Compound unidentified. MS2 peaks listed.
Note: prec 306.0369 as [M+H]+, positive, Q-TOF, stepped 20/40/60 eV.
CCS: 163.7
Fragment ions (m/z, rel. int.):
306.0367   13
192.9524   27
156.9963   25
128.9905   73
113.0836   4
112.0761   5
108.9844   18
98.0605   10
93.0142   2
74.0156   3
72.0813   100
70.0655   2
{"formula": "C12H13ClFNO3S", "groups": "amide, benzene ring, aryl fluoride, aryl chloride", "smiles": "CN(C(=O)CS(=O)(=O)c1ccc(F)c(Cl)c1)C1CC1"}
